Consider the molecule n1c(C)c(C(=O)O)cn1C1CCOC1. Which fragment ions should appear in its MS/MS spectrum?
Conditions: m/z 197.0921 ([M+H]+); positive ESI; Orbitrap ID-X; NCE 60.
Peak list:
INTENSE (>30%) | 41.0385 [C3H5+] / 43.0541 [C3H7+] / 83.0602 [C4H7N2+]
MODERATE (5-30%) | 42.0338 / 56.0493 / 71.0489 [C4H7O+] / 86.0034 / 109.0395 [C5H5N2O+] / 127.0501 [C5H7N2O2+]
FAINT (<5%) | 53.0384 [C4H5+] / 76.9980
